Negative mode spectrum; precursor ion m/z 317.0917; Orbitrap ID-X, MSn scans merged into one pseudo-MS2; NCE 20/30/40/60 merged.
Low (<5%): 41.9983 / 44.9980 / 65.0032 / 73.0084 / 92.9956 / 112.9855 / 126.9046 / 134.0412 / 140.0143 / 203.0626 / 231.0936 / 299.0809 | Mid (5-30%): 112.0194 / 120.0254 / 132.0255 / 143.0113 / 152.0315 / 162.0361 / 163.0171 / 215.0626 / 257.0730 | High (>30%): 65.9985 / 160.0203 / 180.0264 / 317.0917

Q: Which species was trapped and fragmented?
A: [M-H]-
Q: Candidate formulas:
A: C14H14F4N2O2 (-0.5 ppm), C9H20FN2O7P (-0.8 ppm), C13H25Cl2FOS (+0.8 ppm), C12H19N2O6P (+2.8 ppm), C19H14N2O3 (-4.6 ppm); 38 CHNOPSFCl formulas within 5 ppm
Q: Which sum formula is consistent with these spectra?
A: C14H14F4N2O2
Q: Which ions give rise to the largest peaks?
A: 180.0264 C9H4F2NO-; 160.0203 C9H3FNO-; 65.9985 C3NO-
Q: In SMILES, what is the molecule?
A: C(=O)(NCc1ccc(F)cc1C(F)(F)F)C1CCCC(=O)N1
